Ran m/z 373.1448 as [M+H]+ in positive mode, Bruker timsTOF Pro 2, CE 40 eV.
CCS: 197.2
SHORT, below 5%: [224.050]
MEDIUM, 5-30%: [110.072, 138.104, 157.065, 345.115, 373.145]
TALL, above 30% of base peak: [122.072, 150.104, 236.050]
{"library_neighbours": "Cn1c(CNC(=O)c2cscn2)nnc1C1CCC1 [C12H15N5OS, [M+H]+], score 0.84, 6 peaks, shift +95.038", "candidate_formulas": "C21H21FO5 (+0.6 ppm), C17H20N6O2S (+1.8 ppm), C10H22F5N4O3P (+6.9 ppm), C17H17FN6O3 (+7.8 ppm), C18H25FO5S (-8.5 ppm); 107 CHNOPSFCl formulas within 10 ppm", "formula": "C17H20N6O2S", "fragments": "236.050 C10H10N3O2S+, 150.104 C8H12N3+, 138.104 C7H12N3+, 122.072 C6H8N3+, 110.072 C5H8N3+", "smiles": "Cn1c(CNc2ncnc3ccc(S(C)(=O)=O)cc23)nnc1C1CCC1"}
